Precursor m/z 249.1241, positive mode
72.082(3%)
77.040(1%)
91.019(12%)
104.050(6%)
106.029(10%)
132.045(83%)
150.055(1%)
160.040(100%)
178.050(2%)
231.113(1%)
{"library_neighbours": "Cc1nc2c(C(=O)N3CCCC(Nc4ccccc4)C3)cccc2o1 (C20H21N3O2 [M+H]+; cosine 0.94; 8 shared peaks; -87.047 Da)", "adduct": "[M+H]+", "formula": "C13H16N2O3", "fragments": "160.040 C9H6NO2+, 132.045 C8H6NO+, 104.050 C7H6N+", "smiles": "Cc1nc2c(C(=O)N(C)C(C)CO)cccc2o1", "instrument": "Bruker timsTOF Pro 2", "collision_energy": "40 eV"}
